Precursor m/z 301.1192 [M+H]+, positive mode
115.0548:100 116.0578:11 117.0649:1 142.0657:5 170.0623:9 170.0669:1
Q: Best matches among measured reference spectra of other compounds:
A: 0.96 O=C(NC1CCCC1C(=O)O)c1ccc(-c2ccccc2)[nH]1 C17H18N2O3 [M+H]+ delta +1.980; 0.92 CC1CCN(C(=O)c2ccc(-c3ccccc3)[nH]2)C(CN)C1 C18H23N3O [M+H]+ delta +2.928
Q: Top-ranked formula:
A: C16H16N2O4
Q: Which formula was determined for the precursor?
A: C16H17N2O4+
Q: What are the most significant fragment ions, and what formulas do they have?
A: 170.0623 C11H8NO+; 142.0657 C10H8N+
Q: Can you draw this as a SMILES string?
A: O=C(O)C1COCCN1C(=O)c1ccc(-c2ccccc2)[nH]1
Q: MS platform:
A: Bruker timsTOF Pro 2
Q: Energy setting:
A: 60 eV
Q: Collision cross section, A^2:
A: 169.7
